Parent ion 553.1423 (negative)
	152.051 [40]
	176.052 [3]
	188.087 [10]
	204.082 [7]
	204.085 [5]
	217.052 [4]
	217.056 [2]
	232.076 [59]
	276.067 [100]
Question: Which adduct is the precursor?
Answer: [2M-H]-
Question: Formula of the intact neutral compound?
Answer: C14H12FNO4
Question: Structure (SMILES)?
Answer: Cc1cc(F)cc(C(=O)NCc2ccc(C(=O)O)o2)c1
Question: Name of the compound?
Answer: 5-{[(3-fluoro-5-methylphenyl)formamido]methyl}furan-2-carboxylic acid
Question: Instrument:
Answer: Bruker timsTOF Pro 2
Question: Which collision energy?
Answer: 20/40/60 eV combined
Question: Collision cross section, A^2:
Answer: 226.0
